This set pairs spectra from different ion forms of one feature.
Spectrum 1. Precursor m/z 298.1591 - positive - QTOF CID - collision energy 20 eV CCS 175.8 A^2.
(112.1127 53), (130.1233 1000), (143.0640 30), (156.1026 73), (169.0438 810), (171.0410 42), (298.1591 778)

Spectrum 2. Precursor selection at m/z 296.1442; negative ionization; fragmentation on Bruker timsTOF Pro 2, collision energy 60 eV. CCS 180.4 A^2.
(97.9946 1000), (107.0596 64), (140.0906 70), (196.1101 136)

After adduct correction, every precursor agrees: 297.1518 from 298.1591 as [M+H]+, 297.1515 from 296.1442 as [M-H]-.
- Formula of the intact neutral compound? C14H23N3O2S
- Which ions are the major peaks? from the [M+H]+ precursor, 169.0438 C7H9N2OS+; 156.1026 C8H14NO2+; 130.1233 C7H16NO+; 112.1127 C7H14N+
- Translate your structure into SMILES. CC1CN(C(=O)Nc2ncc(C(C)C)s2)CC(C)(C)O1
- Which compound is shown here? 2,2,6-trimethyl-N-[5-(propan-2-yl)-1,3-thiazol-2-yl]morpholine-4-carboxamide
